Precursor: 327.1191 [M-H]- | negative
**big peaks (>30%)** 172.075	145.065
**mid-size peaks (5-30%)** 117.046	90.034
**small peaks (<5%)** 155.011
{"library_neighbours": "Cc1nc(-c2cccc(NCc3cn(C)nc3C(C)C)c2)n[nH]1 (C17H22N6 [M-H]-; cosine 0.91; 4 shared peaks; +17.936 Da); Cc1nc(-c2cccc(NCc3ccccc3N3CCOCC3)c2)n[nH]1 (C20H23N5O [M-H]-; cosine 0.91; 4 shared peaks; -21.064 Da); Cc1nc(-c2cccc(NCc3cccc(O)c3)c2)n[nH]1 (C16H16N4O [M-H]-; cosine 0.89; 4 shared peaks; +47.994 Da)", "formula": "C13H15F3N6O", "rdbe": "8", "smiles": "Cc1nn(CC(F)(F)F)cc1C(=O)Nc1nnc(C)n1C1CC1", "name": "N-(4-cyclopropyl-5-methyl-4H-1,2,4-triazol-3-yl)-3-methyl-1-(2,2,2-trifluoroethyl)-1H-pyrazole-4-carboxamide", "instrument": "Bruker timsTOF Pro 2", "collision_energy": "60 eV", "ccs": "196.6"}
